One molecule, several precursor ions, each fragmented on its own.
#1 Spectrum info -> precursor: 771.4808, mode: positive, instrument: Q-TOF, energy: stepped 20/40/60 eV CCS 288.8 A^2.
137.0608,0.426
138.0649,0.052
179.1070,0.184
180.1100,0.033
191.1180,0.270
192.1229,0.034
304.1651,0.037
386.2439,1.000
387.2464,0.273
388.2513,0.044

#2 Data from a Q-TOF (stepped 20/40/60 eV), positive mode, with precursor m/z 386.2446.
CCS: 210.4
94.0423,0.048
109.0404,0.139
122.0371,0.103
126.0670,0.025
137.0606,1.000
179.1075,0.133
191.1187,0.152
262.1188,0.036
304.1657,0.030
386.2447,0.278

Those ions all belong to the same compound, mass 385.2368 from 771.4808 as [2M+H]+; 385.2373 from 386.2446 as [M+H]+.
{"formula": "C22H31N3O3", "fragments": "from the [M+H]+ precursor, 191.1187 C11H15N2O+, 179.1075 C11H15O2+, 137.0606 C8H9O2+, 122.0371 C5H4N3O+, 109.0404 C5H5N2O+", "smiles": "c1(C(=O)NCc2ccc(OC(C)C)c(OC)c2)cnn(C2CCCCC2)c1C"}
